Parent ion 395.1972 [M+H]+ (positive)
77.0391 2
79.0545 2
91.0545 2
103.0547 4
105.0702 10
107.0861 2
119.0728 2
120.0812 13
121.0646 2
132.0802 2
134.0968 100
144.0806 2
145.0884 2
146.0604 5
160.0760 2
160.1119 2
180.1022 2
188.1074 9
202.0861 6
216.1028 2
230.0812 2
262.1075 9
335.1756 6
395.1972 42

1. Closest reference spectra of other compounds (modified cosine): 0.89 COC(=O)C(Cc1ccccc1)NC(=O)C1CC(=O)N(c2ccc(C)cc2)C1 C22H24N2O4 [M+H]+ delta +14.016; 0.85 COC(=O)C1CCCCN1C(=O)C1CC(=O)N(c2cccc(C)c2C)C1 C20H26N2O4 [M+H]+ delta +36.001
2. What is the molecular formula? C23H26N2O4
3. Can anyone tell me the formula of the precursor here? C23H27N2O4+
4. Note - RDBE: 12
5. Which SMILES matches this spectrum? COC(=O)C(Cc1ccccc1)NC(=O)C1CC(=O)N(c2cccc(C)c2C)C1
6. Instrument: Bruker timsTOF Pro 2
7. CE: stepped 20/40/60 eV
8. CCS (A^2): 197.6
